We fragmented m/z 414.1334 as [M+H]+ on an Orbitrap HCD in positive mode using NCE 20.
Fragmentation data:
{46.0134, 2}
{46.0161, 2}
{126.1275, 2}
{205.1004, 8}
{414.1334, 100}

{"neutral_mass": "413.1265", "formula": "C18H27N3O2S3", "rdbe": "7", "name": "N-[2-(2-METHYLPIPERIDIN-1-YL)ETHYL]-5-[4-(PROPAN-2-YL)-1,3-THIAZOL-2-YL]THIOPHENE-2-SULFONAMIDE", "smiles": "CC(C)c1csc(-c2ccc(S(=O)(=O)NCCN3CCCCC3C)s2)n1"}
